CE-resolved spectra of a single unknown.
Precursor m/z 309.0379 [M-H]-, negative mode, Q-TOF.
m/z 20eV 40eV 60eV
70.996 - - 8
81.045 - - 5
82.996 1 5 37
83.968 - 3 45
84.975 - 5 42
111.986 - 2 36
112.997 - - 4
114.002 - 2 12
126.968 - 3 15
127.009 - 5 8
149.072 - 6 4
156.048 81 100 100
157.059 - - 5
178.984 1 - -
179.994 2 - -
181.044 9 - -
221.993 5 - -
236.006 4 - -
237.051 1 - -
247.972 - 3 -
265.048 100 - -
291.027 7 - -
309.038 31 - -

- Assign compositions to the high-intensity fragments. 265.048 C12H13N2OS2-; 114.002 C4H4NOS-; 111.986 C4H2NOS-; 82.996 C4H3S-
- Top-ranked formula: C13H14N2O3S2
- Inferred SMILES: CCCN(CC(=O)O)C(=O)c1csc(-c2cccs2)n1
